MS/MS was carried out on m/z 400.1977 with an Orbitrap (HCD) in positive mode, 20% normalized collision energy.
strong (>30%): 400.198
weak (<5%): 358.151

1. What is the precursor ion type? [M+H]+
2. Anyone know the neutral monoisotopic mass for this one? 399.1907
3. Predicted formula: C20H25N5O4
4. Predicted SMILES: CCC1C(=O)N(C)c2cnc(Nc3ccc(C(=O)O)cc3OC)nc2N1C(C)C
